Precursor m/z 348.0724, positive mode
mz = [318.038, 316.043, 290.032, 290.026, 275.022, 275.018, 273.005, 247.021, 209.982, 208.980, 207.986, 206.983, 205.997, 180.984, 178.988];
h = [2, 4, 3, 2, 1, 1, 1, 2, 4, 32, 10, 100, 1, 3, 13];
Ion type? [M+H]+
Exact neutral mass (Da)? 347.0648
What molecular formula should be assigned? C14H13ClF3N3O2
Fragmentation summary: 316.043 C13H10ClF3N3O+; 206.983 C8H3ClF3O+; 178.988 C7H3ClF3+
Neutral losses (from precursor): CH4O (methanol) to 316.043
Structural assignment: C(=O)(Nc1cnn(CCOC)c1)c1cc(Cl)cc(C(F)(F)F)c1
Structure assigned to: 3-chloro-N-[1-(2-methoxyethyl)-1H-pyrazol-4-yl]-5-(trifluoromethyl)benzamide
MS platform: Bruker timsTOF Pro 2
Energy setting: 40 eV
CCS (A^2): 184.0
